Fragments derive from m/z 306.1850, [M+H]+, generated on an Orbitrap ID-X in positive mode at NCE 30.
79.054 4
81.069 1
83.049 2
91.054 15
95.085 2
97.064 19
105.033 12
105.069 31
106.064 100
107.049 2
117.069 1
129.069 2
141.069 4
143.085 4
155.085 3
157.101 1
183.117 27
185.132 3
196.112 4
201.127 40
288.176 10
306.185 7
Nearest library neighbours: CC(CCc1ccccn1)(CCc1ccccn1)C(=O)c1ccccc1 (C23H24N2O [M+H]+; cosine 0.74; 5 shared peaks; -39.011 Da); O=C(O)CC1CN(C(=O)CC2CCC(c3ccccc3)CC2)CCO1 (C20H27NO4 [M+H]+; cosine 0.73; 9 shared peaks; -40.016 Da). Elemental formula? C21H23NO. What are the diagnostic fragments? 91.054 = benzyl/tropylium. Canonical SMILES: CC12CCCC(=O)C1C(c1ccccc1)NC2c1ccccc1.
